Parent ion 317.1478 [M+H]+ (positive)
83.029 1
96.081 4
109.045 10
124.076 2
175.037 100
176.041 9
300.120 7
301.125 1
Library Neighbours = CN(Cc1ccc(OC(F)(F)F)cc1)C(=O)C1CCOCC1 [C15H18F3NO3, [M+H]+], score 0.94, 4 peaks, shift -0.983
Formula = C15H19F3N2O2
Smiles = NC(=O)CC1CCCN(Cc2cccc(OC(F)(F)F)c2)C1
Instrument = Bruker timsTOF Pro 2
Collision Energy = 40 eV
Ccs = 171.2
